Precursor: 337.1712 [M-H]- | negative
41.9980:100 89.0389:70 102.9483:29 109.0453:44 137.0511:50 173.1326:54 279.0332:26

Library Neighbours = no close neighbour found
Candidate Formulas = C9H26N10S2 (+0.4 ppm), C16H23F5N2 (+1.0 ppm), C16H32ClO3P (+2.1 ppm), C21H23FN2O (-2.9 ppm), C15H31ClN2O2S (-3.0 ppm); 19 CHNOPSFCl formulas within 5 ppm
Formula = C21H23FN2O
Diagnostic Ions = 41.9980 = cyanate
Smiles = N(=Cc1cccc(F)c1)NC(=O)C1CC1c1ccc(C(C)(C)C)cc1
Instrument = Orbitrap ID-X
Collision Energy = NCE 60%
